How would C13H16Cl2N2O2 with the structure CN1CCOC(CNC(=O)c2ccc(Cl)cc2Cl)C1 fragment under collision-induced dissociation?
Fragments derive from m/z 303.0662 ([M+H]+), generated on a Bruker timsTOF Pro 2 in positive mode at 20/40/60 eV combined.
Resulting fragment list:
70.0652 ... 5
86.0965 ... 7
96.0810 ... 3
100.0757 ... 4
108.9843 ... 18
112.0758 ... 3
114.0918 ... 65
144.9610 ... 44
172.9568 ... 100
185.9874 ... 3
303.0666 ... 80
CCS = 171.6
